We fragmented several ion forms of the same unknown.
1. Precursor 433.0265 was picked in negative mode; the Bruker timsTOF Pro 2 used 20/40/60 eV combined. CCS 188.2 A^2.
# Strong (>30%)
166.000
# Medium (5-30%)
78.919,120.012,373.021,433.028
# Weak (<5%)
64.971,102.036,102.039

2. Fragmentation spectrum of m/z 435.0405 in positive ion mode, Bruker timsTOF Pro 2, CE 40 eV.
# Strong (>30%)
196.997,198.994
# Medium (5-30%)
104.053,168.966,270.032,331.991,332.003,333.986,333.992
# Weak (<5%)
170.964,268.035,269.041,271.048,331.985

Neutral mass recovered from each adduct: 434.0338 from 433.0265 as [M-H]-, 434.0332 from 435.0405 as [M+H]+.
1. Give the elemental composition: C16H23BrN2O3S2
2. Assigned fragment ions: from the [M-H]- precursor, 373.021 C14H18BrN2O3S-; 166.000 C4H8NO2S2-; 120.012 C3H6NO2S-; 78.919 Br-; 64.971 HO2S-
3. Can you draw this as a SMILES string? CC(C)(C(=O)NCCS(=O)(=O)N1CCSCC1)c1cccc(Br)c1
